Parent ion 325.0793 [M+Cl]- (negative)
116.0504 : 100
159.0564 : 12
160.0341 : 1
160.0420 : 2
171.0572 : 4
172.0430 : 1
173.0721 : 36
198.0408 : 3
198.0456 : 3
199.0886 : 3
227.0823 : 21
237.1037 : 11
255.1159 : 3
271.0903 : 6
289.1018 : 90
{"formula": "C15H18N2O2S", "groups": "amide; alcohol; thioether; benzene ring; indole", "smiles": "O=C(NCC1(O)CCSCC1)c1cc2ccccc2[nH]1", "instrument": "Bruker timsTOF Pro 2", "collision_energy": "40 eV", "ccs": "247.0"}
